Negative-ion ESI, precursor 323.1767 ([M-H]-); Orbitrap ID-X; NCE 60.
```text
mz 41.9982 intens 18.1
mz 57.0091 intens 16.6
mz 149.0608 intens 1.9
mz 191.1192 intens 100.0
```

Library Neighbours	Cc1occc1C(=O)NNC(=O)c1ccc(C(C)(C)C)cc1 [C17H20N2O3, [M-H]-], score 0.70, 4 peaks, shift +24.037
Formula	C20H24N2O2
Rdbe	10
Smiles	CC(C)(C)c1ccc(C(=O)NNC(=O)CCc2ccccc2)cc1
Name	4-tert-butyl-N'-(3-phenylpropanoyl)benzohydrazide
